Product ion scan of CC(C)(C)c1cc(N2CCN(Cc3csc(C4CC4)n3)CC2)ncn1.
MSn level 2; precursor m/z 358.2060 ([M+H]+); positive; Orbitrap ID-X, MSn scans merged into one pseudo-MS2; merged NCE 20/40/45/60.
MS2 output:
358.206; 439 | 219.160; 129 | 204.150; 153 | 178.134; 999 | 163.110; 295 | 162.102; 171 | 148.087; 683 | 138.037; 503 |
135.079; 125 | 108.068; 74 | 78.034; 288 | 70.995; 896 | 68.049; 121 | 51.023; 78 | 44.979; 645 | 44.049; 89
